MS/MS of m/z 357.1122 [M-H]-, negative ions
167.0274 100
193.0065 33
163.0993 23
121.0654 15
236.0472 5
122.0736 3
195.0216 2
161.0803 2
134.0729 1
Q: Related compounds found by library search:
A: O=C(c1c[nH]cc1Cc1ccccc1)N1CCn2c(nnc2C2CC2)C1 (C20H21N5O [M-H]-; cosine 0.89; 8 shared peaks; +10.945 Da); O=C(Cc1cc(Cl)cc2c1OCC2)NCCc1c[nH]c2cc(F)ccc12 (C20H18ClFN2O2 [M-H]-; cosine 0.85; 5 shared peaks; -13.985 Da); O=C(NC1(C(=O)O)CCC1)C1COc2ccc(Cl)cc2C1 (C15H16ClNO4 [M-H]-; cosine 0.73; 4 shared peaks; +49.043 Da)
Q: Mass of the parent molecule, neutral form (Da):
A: 358.1197
Q: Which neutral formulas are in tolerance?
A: C17H19N4O3P (0.0 ppm), C18H19ClN4O2 (-0.5 ppm), C13H16F2N6O4 (-1.8 ppm), C14H17F3N6S (+2.0 ppm), C16H18N6O2S (-4.8 ppm); 94 CHNOPSFCl formulas within 10 ppm
Q: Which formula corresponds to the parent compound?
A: C18H19ClN4O2
Q: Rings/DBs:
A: 11
Q: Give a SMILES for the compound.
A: C1(C(=O)N2CCn3c(nnc3C3CC3)C2)CCOc2ccc(Cl)cc21
Q: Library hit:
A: 7-(6-chloro-3,4-dihydro-2H-1-benzopyran-4-carbonyl)-3-cyclopropyl-5H,6H,7H,8H-[1,2,4]triazolo[4,3-a]pyrazine
Q: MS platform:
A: Bruker timsTOF Pro 2
Q: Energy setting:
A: 40 eV
Q: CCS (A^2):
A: 187.0
